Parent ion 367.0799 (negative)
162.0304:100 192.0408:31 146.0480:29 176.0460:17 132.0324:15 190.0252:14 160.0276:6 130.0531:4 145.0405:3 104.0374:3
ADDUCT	[M-H]-
FORMULA	C16H12N6O5
PRECURSOR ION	C16H11N6O5-
CLASS	Organoheterocyclic compounds > Benzimidazoles
SMILES	[N+](=O)([O-])c1ccc2nc(COCc3nc4ccc([N+](=O)[O-])cc4[nH]3)[nH]c2c1
INSTRUMENT	Orbitrap ID-X
COLLISION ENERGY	NCE 60%
